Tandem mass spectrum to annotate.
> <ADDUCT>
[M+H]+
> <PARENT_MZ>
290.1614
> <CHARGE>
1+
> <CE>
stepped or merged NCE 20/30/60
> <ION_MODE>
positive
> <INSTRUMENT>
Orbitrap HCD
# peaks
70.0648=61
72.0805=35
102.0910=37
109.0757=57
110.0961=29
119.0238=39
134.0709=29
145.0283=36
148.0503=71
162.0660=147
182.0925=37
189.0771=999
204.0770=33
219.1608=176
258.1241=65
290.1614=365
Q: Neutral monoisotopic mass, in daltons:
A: 289.1539
Q: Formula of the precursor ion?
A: C14H20N5O2+
Q: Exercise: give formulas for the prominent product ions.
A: 189.0771 C9H9N4O+; 148.0503 C7H6N3O+; 70.0648 C4H8N+
Q: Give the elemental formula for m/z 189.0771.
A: C9H9N4O+
Q: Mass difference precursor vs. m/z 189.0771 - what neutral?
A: C5H11NO
Q: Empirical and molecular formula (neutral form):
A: C14H19N5O2
Q: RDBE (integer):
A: 8
Q: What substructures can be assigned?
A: methoxy, tertiary amine, pyridine, piperazine, pyrimidine
Q: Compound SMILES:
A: COCCN1CCN(c2nccc3c(=O)[nH]cnc23)CC1
